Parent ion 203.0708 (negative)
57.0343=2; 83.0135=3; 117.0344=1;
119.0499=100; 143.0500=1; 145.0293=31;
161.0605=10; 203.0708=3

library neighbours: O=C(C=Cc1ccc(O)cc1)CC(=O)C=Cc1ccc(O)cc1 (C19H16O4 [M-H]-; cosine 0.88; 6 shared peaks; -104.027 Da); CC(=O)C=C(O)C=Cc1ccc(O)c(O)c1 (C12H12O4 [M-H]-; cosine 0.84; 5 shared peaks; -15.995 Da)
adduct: [M-H]-
formula: C12H12O3
fragments: 161.0605 C10H9O2-, 119.0499 C8H7O-
class: Benzenoids > Benzene and substituted derivatives > Styrenes
groups: ketone, phenol, benzene ring
smiles: CC(=O)C=C(O)C=Cc1ccc(O)cc1
instrument: Orbitrap ID-X
collision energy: 30% (normalized)
